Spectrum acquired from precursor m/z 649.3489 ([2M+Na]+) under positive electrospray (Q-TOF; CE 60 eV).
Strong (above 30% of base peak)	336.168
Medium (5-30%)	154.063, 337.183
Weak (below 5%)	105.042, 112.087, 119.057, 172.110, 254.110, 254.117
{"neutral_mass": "313.1790", "formula": "C18H23N3O2", "smiles": "Cc1cc(C)cc(C(=O)NC(c2nc(C3CC3)no2)C(C)C)c1"}
